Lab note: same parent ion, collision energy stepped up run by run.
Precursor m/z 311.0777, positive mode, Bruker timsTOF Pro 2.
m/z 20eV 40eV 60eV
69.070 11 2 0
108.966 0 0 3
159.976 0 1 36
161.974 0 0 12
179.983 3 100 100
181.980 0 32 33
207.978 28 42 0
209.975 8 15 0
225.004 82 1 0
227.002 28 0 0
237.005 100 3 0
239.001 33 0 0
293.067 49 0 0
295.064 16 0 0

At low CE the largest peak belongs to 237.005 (C8H5ClF3N2O+); by high CE, 179.983 (C6H2ClF3N+) is largest.
adduct: [M+H]+
fragments: 293.067 C12H13ClF3N2O+; 237.005 C8H5ClF3N2O+; 225.004 C7H5ClF3N2O+; 207.978 C7H2ClF3NO+; 179.983 C6H2ClF3N+; 159.976 C6HClF2N+; 69.070 C5H9+
formula: C12H14ClF3N2O2
smiles: C(C)(C)C(O)CNC(=O)c1ncc(C(F)(F)F)cc1Cl
name: 3-chloro-N-(2-hydroxy-3-methylbutyl)-5-(trifluoromethyl)pyridine-2-carboxamide
